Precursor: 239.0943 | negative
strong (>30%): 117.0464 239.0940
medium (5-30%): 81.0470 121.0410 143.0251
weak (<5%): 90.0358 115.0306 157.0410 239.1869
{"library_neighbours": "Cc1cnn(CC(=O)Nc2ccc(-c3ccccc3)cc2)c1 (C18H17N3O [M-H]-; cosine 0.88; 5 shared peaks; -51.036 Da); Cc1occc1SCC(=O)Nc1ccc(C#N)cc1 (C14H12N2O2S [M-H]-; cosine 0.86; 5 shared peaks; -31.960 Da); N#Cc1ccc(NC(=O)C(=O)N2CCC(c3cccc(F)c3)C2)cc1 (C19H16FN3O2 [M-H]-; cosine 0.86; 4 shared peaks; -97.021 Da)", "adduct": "[M-H]-", "formula": "C13H12N4O", "fragments": "143.0251 C8H3N2O-; 121.0410 C6H5N2O-; 117.0464 C7H5N2-; 115.0306 C7H3N2-; 81.0470 C4H5N2-", "rdbe": "10", "smiles": "c1(C#N)ccc(NC(=O)Cn2cc(C)cn2)cc1", "name": "N-(4-cyanophenyl)-2-(4-methyl-1H-pyrazol-1-yl)acetamide", "instrument": "Bruker timsTOF Pro 2", "collision_energy": "stepped 20/40/60 eV", "ccs": "157.4"}
